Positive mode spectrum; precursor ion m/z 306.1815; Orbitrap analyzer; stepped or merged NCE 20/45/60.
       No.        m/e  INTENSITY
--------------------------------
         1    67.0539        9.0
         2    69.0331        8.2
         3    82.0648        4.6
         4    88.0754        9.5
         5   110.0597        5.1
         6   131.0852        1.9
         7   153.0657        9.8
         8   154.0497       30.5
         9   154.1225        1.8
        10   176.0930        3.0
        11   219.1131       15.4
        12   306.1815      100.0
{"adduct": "[M+H]+", "candidate_formulas": "C16H23N3O3 (+0.9 ppm), C14H25F2N3S (+1.6 ppm), C11H24ClN7O (+3.7 ppm), C14H28NO4P (-4.5 ppm); 7 CHNOPSFCl formulas within 5 ppm", "formula": "C16H23N3O3", "fragments": "219.1131 C12H15N2O2+, 153.0657 C7H9N2O2+, 88.0754 C4H10NO+, 69.0331 C4H5O+, 67.0539 C5H7+", "neutral_losses": "C4H9NO (morpholine) to 219.1131", "groups": "amide; tertiary amine; morpholine", "smiles": "O=C(NCC1(N2CCOCC2)CCC1)c1cc(C2CC2)on1"}
